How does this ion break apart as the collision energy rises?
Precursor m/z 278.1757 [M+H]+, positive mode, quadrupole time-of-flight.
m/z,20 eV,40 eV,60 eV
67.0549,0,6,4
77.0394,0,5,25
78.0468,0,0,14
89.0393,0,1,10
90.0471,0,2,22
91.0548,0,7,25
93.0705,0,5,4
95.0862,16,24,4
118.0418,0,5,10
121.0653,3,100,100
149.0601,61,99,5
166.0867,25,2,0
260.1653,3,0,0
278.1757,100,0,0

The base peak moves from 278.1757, C16H24NO3+, at the lowest energy to 121.0653, C8H9O+, at the highest.
FORMULA	C16H23NO3
SMILES	COC(=O)c1ccc(CNC2CCCC2(C)CO)cc1
